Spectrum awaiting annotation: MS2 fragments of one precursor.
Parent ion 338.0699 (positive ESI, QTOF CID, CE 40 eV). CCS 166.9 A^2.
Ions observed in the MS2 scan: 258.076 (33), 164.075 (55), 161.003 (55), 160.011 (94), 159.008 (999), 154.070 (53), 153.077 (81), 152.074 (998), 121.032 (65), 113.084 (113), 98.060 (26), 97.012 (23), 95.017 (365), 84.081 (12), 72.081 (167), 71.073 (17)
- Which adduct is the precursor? [M+H]+
- Formula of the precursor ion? C13H18F2NO3S2+
- Major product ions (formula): 152.074 C5H14NO2S+, 121.032 C4H9O2S+, 113.084 C6H11NO+, 95.017 C2H7O2S+, 72.081 C4H10N+
- Neutral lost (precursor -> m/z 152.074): C8H4F2OS
- Which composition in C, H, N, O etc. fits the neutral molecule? C13H17F2NO3S2
- rdbe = 5
- Functional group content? amide; sulfone; thioether; benzene ring; aryl fluoride
- Annotation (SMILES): c1(F)ccc(SCC(=O)N(C)C(C)CS(C)(=O)=O)cc1F
- What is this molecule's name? 2-[(3,4-difluorophenyl)sulfanyl]-N-(1-methanesulfonylpropan-2-yl)-N-methylacetamide
